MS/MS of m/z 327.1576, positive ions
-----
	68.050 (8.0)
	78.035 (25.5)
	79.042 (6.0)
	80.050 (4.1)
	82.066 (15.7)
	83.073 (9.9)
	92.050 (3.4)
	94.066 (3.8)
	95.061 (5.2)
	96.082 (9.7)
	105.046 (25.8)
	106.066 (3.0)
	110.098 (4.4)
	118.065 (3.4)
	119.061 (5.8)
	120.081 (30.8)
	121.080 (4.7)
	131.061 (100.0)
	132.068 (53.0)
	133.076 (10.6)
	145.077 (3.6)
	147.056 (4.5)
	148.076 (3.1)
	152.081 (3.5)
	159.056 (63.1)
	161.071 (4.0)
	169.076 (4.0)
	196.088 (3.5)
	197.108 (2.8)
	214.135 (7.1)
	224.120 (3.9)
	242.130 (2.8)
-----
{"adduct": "[M+H]+", "formula": "C16H18N6O2", "smiles": "O=c1nc(C2CCCCN2Cc2cc(=O)n3ccccc3n2)[nH][nH]1", "instrument": "Bruker timsTOF Pro 2", "collision_energy": "60 eV", "ccs": "176.4"}
